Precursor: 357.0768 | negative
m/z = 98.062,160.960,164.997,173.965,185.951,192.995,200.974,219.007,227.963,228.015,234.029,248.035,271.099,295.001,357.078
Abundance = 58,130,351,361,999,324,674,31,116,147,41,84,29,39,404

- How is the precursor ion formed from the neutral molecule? [M-H]-
- Possible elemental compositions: C15H14N6O3S (-2.0 ppm), C16H20Cl2N2O3 (-2.9 ppm), C15H19FN2O3S2 (+5.5 ppm), C11H19F5O5S (-9.1 ppm); 132 CHNOPSFCl formulas within 10 ppm
- What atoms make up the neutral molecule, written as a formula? C16H20Cl2N2O3
- Product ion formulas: 227.963 C9H4Cl2NO2-, 185.951 C7H2Cl2NO-, 173.965 C7H4Cl2O-, 98.062 C5H8NO-
- Please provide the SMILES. CC(C)(C(=O)NC1COc2c1ccc(Cl)c2Cl)N1CCOCC1
- MS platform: Bruker timsTOF Pro 2
- CE: 40 eV
- CCS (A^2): 189.5
